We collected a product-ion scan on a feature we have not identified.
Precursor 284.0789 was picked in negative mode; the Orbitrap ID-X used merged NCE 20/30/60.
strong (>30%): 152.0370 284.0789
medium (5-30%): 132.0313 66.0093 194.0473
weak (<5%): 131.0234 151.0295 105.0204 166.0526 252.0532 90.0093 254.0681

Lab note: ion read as [M-H]-, so M = 284.0789 + 1.0073 = 285.0862 Da.
Taking C10H12FN5O4 from the 15 candidates at 5 ppm (-4.1 ppm error, RDBE 7).
What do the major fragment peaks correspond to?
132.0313 C5H2N5-, loss of C5H9FO4
131.0234 C5HN5-, loss of C5H10FO4
Explained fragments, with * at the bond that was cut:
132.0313 *c1nc(N)c2ncn(*)c2n1
131.0234 *c1nc(N)c2ncn(*)c2n1
Compound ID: Fludarabine; molecular formula C10H12FN5O4; SMILES Nc1nc(F)nc2c1ncn2C1OC(CO)C(O)C1O
